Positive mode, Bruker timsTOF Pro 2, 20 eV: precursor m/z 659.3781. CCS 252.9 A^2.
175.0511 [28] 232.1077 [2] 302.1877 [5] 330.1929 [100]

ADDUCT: [2M+H]+
FORMULA: C17H23N5O2
SMILES: COc1ccc(C(=O)N(C2CC2)C(C)C(C)C)cc1-n1cnnn1
